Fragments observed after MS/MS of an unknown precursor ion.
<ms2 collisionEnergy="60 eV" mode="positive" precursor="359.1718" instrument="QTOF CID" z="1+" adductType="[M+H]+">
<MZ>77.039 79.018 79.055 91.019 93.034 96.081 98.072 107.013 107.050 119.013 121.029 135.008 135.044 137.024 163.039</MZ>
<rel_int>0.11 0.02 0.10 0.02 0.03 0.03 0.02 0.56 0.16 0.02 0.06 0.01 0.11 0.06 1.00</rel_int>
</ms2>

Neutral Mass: 358.1641
Precursor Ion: C18H23N4O4+
Fragments: 163.039 C9H7O3+, 107.050 C7H7O+, 107.013 C6H3O2+
Diagnostic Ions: 77.039 = phenyl
Formula: C18H22N4O4
Rdbe: 10
Groups: amide, alcohol, benzene ring, piperidine
Smiles: Cn1cnnc1CC1(O)CCCN(C(=O)c2cccc3c2OCCO3)C1
